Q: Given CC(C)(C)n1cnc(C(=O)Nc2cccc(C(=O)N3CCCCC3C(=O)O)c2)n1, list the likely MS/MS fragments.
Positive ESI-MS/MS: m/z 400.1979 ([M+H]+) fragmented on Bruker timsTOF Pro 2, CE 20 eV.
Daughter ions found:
> 30 % at m/z 271.120 [C14H15N4O2+]	344.136 [C16H18N5O4+].
5–30 % at m/z 84.082 [C5H10N+]	215.057 [C10H7N4O2+]	298.131 [C15H16N5O2+]	354.194 [C19H24N5O2+]	400.199 [C20H26N5O4+].
≤ 5 % at m/z 326.125 [C16H16N5O3+].
